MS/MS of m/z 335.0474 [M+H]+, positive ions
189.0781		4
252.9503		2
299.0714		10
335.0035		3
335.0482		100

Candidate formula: C15H12Cl2N4O. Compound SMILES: O=C1CCCC2=C1C(c1ccc(Cl)cc1Cl)n1ncnc1N2. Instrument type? Orbitrap ID-X. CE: NCE 20%.
